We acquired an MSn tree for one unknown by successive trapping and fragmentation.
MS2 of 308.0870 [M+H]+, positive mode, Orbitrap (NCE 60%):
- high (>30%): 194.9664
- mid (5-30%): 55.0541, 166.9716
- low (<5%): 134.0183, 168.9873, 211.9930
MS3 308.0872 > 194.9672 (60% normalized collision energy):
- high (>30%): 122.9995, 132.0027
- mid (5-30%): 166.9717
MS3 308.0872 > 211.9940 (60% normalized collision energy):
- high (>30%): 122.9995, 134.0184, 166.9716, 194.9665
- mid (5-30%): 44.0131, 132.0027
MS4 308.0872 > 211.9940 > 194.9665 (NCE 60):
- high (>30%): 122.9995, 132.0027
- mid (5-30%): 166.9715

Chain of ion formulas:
C16H19ClNOS+ -(C7H15N)-> C9H4ClOS+
C16H19ClNOS+ -(C7H12)-> C9H7ClNOS+ -(H3N)-> C9H4ClOS+
Q: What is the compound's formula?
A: C16H18ClNOS
Q: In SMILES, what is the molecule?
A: CC1CCCC(C)N1C(=O)c1sc2ccccc2c1Cl
